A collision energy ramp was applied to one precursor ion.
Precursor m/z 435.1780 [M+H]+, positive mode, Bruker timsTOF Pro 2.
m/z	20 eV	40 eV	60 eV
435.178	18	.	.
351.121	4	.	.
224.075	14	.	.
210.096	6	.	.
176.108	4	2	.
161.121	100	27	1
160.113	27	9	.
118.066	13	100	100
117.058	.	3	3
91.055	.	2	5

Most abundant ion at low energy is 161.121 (C11H15N+); at high energy it is 118.066 (C8H8N+).
Which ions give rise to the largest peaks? 224.075 C11H14NO2S+, 161.121 C11H15N+, 160.113 C11H14N+, 118.066 C8H8N+. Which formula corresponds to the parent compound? C22H30N2O3S2. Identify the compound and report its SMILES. CC(C)C1CN(S(=O)(=O)c2ccc(CCNC(=O)C(C)(C)C)s2)c2ccccc21.
